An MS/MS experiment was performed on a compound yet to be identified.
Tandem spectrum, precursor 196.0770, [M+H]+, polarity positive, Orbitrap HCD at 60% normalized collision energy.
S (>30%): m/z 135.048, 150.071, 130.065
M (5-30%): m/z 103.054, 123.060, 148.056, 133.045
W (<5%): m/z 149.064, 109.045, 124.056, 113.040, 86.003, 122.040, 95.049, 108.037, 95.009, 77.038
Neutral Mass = 195.0696
Fragments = 150.071 C9H9FN+, 149.064 C9H8FN+, 148.056 C9H7FN+, 135.048 C8H6FN+, 133.045 C9H6F+, 130.065 C9H8N+, 123.060 C8H8F+, 103.054 C8H7+
Formula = C10H10FNO2
Rdbe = 6
Smiles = O=C(O)C1CCNc2cc(F)ccc21
